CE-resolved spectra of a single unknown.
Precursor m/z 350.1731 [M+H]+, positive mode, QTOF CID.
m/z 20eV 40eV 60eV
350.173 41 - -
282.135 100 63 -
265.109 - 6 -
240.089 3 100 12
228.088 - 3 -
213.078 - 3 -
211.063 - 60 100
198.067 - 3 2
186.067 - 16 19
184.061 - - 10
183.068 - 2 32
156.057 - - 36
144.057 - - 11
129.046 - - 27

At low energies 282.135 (C15H16N5O+) dominates the spectrum; 211.063 (C11H7N4O+) does so at high energies.
fragments: 282.135 C15H16N5O+, 240.089 C12H10N5O+, 211.063 C11H7N4O+, 183.068 C10H7N4+
formula: C18H19N7O
smiles: CC(CNc1nc2c(cnn2-c2ccccc2)c(=O)[nH]1)Cn1ccnc1
name: 6-{[3-(1H-imidazol-1-yl)-2-methylpropyl]amino}-1-phenyl-1H,4H,5H-pyrazolo[3,4-d]pyrimidin-4-one
